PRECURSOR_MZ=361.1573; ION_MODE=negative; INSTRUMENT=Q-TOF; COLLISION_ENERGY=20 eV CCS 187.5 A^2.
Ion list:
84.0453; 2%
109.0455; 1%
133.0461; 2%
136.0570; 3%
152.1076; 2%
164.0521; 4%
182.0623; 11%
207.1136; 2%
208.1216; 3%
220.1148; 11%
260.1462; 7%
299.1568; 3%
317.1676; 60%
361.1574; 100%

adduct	[M-H]-
neutral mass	362.1642
candidate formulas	C19H23FN2O4 (+1.1 ppm), C11H27FN4O6S (+2.9 ppm), C17H28F2N2S2 (-4.5 ppm), C9H27ClN8O3S (+8.4 ppm), C16H24F6O2 (-9.6 ppm); 73 CHNOPSFCl formulas within 10 ppm
formula	C19H23FN2O4
fragments	317.1676 C18H22FN2O2-, 220.1148 C13H15FNO-, 182.0623 C9H9FNO2-
smiles	O=C(O)CN(Cc1ccc(F)cc1)C(=O)C1CCCN(C(=O)C2CC2)C1
